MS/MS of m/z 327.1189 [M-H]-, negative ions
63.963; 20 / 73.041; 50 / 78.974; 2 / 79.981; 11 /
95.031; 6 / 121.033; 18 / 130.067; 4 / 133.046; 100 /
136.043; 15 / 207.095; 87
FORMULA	C15H21FN2O3S
FRAGMENTS	207.095 C11H12FN2O-, 133.046 C9H6F-, 73.041 C2H5N2O-
SMILES	CCCCS(=O)(=O)NCC(=O)NC1CCc2c(F)cccc21
INSTRUMENT	Bruker timsTOF Pro 2
COLLISION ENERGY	40 eV
CCS	181.1
